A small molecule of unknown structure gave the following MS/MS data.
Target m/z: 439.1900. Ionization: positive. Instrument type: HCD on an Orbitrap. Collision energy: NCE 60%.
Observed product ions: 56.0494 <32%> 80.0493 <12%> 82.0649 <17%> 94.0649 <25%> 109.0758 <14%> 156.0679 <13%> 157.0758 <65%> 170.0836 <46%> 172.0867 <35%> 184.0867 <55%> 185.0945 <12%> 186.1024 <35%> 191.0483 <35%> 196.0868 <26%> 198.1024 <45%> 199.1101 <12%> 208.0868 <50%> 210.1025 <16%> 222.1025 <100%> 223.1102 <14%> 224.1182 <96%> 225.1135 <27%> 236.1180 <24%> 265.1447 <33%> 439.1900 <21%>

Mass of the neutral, [M+H]+ basis: 439.1900 - 1.0073 = 438.1827 Da
Of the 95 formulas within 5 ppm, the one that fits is C22H26N6O2S (-2.4 ppm, RDBE 13).
Peak-by-peak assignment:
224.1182 C14H14N3+, loss of C8H13N3O2S
222.1025 C14H12N3+, loss of C8H15N3O2S
208.0868 C13H10N3+, loss of C9H17N3O2S
198.1024 C12H12N3+, loss of C10H15N3O2S
186.1024 C11H12N3+, loss of C11H15N3O2S
184.0867 C11H10N3+, loss of C11H17N3O2S
157.0758 C10H9N2+, loss of C12H18N4O2S
Substructures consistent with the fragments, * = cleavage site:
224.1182 *C1CN(c2ccc(-c3ccccc3)nn2)CC1*
222.1025 *C1CN(c2ccc(-c3ccccc3)nn2)CC1*
198.1024 *CN(C*)c1ccc(-c2ccccc2)nn1
157.0758 *c1ccc(-c2ccccc2)nn1
It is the C22H26N6O2S compound drawn as CCn1cc(S(=O)(=O)N2CC3CN(c4ccc(-c5ccccc5)nn4)CC3C2)nc1C.
